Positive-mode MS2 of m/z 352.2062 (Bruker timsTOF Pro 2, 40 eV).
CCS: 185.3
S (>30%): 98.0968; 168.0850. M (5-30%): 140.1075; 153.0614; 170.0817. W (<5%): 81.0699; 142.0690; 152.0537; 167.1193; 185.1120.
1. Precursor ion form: [M+H]+
2. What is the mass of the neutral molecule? 351.1980
3. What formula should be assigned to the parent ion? C18H30N3O2S+
4. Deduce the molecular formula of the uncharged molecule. C18H29N3O2S
5. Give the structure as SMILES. CC(=O)NC(CC1CCC1)C(=O)NC(C)c1nc(C(C)(C)C)cs1
6. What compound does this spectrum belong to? (2R)-N-[1-(4-tert-butyl-1,3-thiazol-2-yl)ethyl]-3-cyclobutyl-2-acetamidopropanamide
